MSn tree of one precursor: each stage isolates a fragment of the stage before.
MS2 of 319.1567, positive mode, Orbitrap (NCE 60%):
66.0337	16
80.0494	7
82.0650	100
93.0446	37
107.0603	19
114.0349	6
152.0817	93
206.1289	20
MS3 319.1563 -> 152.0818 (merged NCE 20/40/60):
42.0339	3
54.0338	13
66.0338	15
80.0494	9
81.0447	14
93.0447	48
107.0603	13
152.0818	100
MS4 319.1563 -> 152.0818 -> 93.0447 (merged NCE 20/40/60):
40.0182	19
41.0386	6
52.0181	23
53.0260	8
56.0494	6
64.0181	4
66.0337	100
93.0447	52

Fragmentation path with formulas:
C16H20FN4O2+ -(C9H10FNO)-> C7H10N3O+ -(C2H5NO)-> C5H5N2+
{"adduct": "[M+H]+", "formula": "C16H19FN4O2", "smiles": "Cc1cc(N2CCC(Oc3ncccc3F)CC2)nc(CO)n1"}
